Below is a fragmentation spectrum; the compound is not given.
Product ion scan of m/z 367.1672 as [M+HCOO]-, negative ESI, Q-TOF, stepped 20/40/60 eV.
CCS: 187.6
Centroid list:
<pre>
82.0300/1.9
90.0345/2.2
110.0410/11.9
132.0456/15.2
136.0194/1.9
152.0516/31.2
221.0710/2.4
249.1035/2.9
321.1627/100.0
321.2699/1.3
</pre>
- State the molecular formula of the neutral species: C17H23FN2O3
- SMILES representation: COC1(C)CC(NC(=O)c2cc(NC(C)=O)ccc2F)C1(C)C
